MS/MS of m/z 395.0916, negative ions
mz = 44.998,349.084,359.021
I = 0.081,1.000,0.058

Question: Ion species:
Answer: [M+HCOO]-
Question: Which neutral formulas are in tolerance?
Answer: C19H15ClN4O (-0.1 ppm), C10H19N6O4PS (+2.2 ppm), C11H21F2O8P (-2.3 ppm), C9H15F5N6OS (-4.1 ppm); 57 CHNOPSFCl formulas within 5 ppm
Question: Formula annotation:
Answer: C19H15ClN4O
Question: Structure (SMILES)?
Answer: Nc1n[nH]c2cc(-c3ccc(=O)n(Cc4cccc(Cl)c4)c3)ccc12
Question: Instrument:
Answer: Orbitrap ID-X
Question: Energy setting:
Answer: NCE 15%
